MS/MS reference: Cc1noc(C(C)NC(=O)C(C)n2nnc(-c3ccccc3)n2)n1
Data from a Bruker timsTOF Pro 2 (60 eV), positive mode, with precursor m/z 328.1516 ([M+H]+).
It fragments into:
[104.0490, 100]
[77.0386, 62]
[83.0605, 24]
[111.0551, 23]
[119.0618, 19]
[70.0652, 18]
[69.0449, 13]
[146.0719, 12]
[174.0661, 11]
[145.0746, 5]
[174.0716, 4]
[105.0329, 4]
[130.0658, 3]
[79.0555, 2]
[118.0626, 2]
